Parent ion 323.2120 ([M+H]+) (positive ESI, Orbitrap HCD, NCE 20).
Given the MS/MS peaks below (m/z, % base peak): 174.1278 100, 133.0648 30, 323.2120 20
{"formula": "C21H26N2O", "fragments": "174.1278 C12H16N+; 133.0648 C9H9O+", "smiles": "Cc1ccc(C(=O)NCCc2ccc3c(c2)CCCN3C)cc1C"}
